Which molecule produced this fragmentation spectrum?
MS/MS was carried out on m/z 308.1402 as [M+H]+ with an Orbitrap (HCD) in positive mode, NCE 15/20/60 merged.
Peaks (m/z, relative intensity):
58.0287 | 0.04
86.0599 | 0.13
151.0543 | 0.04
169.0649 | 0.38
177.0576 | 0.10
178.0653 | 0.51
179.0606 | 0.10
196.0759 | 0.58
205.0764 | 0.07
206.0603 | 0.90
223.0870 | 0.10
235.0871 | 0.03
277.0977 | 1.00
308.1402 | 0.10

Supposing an [M+H]+ ion, M works out to 308.1402 - 1.0073 = 307.1329 Da.
Formula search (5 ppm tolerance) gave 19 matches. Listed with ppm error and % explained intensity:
C10H19ClFN7O +1.8 ppm, 65%
C9H19FN7O2P +2.4 ppm, 98%
C18H17N3O2 +2.8 ppm, 100%
C10H18F5N3O2 +3.3 ppm, 75%
C8H15F2N9O2 +4.1 ppm, 98%
Tie-break: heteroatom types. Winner C18H17N3O2 (+2.8 ppm, RDBE 12); runner-up C8H15F2N9O2 needs more element kinds.
Subformula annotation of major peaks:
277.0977 C17H13N2O2+, loss of methylamine (CH5N)
223.0870 C14H11N2O+, loss of C4H7NO
206.0603 C14H8NO+, loss of C4H10N2O
205.0764 C14H9N2+, loss of C4H9NO2
196.0759 C13H10NO+, loss of C5H8N2O
178.0653 C13H8N+, loss of C5H10N2O2
177.0576 C13H7N+, loss of C5H11N2O2
86.0599 C4H8NO+, loss of C14H10N2O
58.0287 C2H4NO+, loss of C16H14N2O
Structural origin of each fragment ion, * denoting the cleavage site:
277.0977 *C(=O)CCNC(=O)c1ccccc1-c1ccccc1C#N
223.0870 *NC(=O)c1ccccc1-c1ccccc1C#N
206.0603 *C(=O)c1ccccc1-c1ccccc1C#N
196.0759 *NC(=O)c1ccccc1-c1ccccc1*
It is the C18H17N3O2 compound drawn as CNC(=O)CCNC(=O)c1ccccc1-c1ccccc1C#N.
